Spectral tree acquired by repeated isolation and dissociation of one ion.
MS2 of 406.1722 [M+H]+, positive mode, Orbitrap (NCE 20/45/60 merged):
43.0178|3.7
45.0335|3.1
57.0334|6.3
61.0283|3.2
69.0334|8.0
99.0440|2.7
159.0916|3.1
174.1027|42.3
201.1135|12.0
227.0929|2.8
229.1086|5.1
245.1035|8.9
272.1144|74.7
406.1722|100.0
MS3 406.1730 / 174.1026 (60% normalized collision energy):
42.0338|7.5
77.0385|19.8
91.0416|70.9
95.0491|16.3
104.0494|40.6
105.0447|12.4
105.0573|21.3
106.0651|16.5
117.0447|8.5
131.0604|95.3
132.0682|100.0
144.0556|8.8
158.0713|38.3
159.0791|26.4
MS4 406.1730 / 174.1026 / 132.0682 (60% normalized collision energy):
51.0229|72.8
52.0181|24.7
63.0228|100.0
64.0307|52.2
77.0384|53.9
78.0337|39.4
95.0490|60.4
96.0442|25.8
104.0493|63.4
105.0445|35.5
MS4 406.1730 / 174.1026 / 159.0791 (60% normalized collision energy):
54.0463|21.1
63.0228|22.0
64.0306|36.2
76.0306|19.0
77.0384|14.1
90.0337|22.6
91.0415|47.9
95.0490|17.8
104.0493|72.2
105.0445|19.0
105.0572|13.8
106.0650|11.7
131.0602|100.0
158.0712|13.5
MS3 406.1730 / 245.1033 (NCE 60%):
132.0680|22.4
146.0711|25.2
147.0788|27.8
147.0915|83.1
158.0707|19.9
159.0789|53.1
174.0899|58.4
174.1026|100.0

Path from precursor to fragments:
C18H24N5O6+, minus C6H11NO4 gives C12H13N4O2+
{"formula": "C18H23N5O6", "smiles": "OC(Cn1c2nc(=O)[nH]c(=O)c-2nc2cc(C)c(N(C)C)cc21)C(O)C(O)CO", "name": "Roseoflavin"}
